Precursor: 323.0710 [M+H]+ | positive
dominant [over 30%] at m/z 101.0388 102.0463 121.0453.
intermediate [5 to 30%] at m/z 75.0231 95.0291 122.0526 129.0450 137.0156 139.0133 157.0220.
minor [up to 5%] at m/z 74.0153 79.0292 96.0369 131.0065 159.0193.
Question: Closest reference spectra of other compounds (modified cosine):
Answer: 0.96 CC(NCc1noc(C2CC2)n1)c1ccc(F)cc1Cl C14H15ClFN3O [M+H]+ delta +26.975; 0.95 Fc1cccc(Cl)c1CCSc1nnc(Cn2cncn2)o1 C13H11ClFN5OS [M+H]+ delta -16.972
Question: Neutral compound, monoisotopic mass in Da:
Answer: 322.0633
Question: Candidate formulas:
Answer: C11H15FN2O6S (+0.7 ppm), C14H12ClFN4O2 (+1.4 ppm), C8H14ClF3N4O4 (-5.7 ppm); 96 CHNOPSFCl formulas within 10 ppm
Question: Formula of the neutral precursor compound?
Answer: C14H12ClFN4O2
Question: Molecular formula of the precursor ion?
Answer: C14H13ClFN4O2+
Question: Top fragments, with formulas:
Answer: 157.0220 C8H7ClF+; 137.0156 C8H6Cl+; 122.0526 C8H7F+; 121.0453 C8H6F+; 101.0388 C8H5+; 95.0291 C6H4F+; 79.0292 C4H3N2+; 75.0231 C6H3+
Question: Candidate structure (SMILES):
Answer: NC(=O)c1nccnc1C(=O)NCCc1ccc(F)cc1Cl
Question: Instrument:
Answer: Bruker timsTOF Pro 2
Question: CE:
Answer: 60 eV
Question: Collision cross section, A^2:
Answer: 164.5
